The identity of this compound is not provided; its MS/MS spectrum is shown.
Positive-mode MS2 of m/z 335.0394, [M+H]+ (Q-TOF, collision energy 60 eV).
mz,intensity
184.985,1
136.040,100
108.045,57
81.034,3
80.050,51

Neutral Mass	334.0317
Precursor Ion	C15H16BrN2O2+
Fragments	136.040 C7H6NO2+; 108.045 C6H6NO+; 80.050 C5H6N+
Formula	C15H15BrN2O2
Rdbe	9
Groups	amide; benzene ring; pyridine; aryl bromide
Smiles	Cc1ccc(C(=O)N(C)c2ccc(Br)c(C)c2)c(=O)[nH]1
